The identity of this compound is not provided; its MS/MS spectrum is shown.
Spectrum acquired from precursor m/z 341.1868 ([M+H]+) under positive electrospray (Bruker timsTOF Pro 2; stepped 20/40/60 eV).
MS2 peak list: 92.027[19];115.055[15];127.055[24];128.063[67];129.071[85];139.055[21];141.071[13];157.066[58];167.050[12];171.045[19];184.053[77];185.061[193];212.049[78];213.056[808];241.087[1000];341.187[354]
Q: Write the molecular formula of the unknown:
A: C20H24N2O3
Q: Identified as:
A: 1-[2-(2-ethoxyphenoxy)benzoyl]piperidin-4-amine
Q: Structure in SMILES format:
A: c1ccc(OCC)c(Oc2ccccc2C(=O)N2CCC(N)CC2)c1
